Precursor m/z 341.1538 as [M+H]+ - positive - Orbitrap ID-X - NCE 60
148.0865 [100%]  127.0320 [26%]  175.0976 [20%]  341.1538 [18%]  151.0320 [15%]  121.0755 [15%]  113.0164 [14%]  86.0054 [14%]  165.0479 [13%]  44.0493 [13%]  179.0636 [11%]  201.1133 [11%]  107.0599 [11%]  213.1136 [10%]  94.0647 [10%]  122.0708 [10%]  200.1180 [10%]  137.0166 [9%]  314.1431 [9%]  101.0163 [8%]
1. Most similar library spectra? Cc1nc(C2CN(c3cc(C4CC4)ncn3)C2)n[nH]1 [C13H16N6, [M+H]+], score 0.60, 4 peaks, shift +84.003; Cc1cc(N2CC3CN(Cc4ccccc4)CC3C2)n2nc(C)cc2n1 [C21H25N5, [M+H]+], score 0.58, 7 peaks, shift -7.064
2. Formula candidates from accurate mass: C16H30ClFS2 (+1.1 ppm), C17H20N6S (-1.4 ppm), C12H23F2N4O3P (-3.1 ppm); 30 CHNOPSFCl formulas within 5 ppm
3. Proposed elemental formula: C17H20N6S
4. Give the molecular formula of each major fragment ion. 175.0976 C9H11N4+, 151.0320 C7H7N2S+, 148.0865 C8H10N3+, 127.0320 C5H7N2S+, 113.0164 C4H5N2S+
5. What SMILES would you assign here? n1c(C)cc2nc(C)cc(N3CC4CN(c5nccs5)CC4C3)n12
